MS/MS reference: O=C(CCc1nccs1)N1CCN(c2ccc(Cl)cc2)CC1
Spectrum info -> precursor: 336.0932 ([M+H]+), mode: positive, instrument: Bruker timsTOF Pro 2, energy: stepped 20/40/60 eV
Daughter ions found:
<ions>
<pt mass="98.006" ab="17"/>
<pt mass="112.022" ab="38"/>
<pt mass="140.017" ab="100"/>
<pt mass="336.094" ab="8"/>
</ions>
CCS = 182.4
